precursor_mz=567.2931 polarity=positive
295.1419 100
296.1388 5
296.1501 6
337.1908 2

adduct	[2M+Na]+
formula	C16H20N2O2
instrument	Bruker timsTOF Pro 2
collision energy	40 eV
ccs	236.5
